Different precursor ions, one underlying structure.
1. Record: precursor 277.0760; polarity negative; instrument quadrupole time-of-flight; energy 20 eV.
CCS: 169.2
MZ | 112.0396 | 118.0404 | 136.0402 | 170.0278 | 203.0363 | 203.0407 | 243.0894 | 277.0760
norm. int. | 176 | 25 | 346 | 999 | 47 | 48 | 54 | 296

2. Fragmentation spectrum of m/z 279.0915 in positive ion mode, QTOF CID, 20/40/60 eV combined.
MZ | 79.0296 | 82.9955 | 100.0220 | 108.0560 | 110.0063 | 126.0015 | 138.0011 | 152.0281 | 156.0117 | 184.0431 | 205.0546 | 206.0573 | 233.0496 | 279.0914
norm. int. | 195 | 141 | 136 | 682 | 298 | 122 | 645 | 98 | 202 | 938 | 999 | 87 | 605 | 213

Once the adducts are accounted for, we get 278.0833 from 277.0760 as [M-H]-, 278.0842 from 279.0915 as [M+H]+.
1. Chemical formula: C12H14N4O2S
2. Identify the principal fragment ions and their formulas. from the [M+H]+ precursor, 233.0496 C10H9N4OS+; 205.0546 C9H9N4S+; 184.0431 C8H10NO2S+; 138.0011 C6H4NOS+; 108.0560 C5H6N3+
3. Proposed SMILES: CCOC(=O)c1nc(CNc2cnccn2)sc1C
4. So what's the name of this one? ethyl 5-methyl-2-{[(pyrazin-2-yl)amino]methyl}-1,3-thiazole-4-carboxylate
